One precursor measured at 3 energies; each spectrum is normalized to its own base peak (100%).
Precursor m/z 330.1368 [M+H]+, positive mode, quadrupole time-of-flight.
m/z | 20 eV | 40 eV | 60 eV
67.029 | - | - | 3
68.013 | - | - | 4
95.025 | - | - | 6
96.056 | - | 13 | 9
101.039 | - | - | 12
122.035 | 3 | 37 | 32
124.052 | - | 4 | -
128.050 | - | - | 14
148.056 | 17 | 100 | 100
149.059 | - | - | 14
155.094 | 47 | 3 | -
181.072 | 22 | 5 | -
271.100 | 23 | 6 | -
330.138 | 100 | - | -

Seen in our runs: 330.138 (C16H17FN5O2+) tops the low-energy scan, 148.056 (C9H7FN+) tops the high-energy scan.
1. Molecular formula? C16H16FN5O2
2. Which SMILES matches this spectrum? n1(CC(=O)NC)cc(NC(=O)Cc2c[nH]c3cc(F)ccc23)cn1
